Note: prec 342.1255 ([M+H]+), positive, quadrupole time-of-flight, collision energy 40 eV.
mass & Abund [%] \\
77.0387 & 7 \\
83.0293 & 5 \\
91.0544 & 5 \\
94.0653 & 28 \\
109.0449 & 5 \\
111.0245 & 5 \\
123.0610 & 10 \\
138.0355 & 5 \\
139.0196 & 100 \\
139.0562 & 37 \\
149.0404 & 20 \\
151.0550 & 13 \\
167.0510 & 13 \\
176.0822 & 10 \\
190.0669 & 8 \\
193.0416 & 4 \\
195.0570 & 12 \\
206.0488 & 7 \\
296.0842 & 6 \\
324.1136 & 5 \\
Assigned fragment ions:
296.0842 C16H11FN3O2+, 206.0488 C10H7FN2O2+, 195.0570 C9H8FN2O2+, 176.0822 C9H10N3O+, 139.0562 C8H8FO+, 123.0610 C8H8F+, 94.0653 C6H8N+, 77.0387 C6H5+
Q: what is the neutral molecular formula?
C18H16FN3O3
Annotation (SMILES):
CCOc1c(F)cccc1-c1nc(CC(=O)Nc2ccccc2)no1
